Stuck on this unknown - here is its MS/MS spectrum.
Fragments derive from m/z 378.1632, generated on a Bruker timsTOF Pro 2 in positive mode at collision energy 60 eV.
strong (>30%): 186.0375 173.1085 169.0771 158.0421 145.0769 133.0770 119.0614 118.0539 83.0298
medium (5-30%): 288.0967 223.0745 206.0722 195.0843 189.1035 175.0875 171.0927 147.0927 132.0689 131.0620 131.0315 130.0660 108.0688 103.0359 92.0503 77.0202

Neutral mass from [M+H]+: 378.1632 - 1.0073 = 377.1559 Da.
formula_candidates=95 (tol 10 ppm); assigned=C19H21F2N3O3; error=+2.2 ppm; rdbe=10
Observed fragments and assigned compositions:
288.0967 C15H12F2N3O+, loss of C4H10O2
186.0375 C8H6F2NO2+, loss of C11H16N2O
158.0421 C7H6F2NO+, loss of C12H16N2O2
108.0688 C6H8N2+, loss of C13H14F2NO3
83.0298 C2H5F2O+, loss of C17H17N3O2
Final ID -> O=C(Nc1ccccc1N1CCC(O)CC1)c1ccnc(OCC(F)F)c1 | C19H21F2N3O3
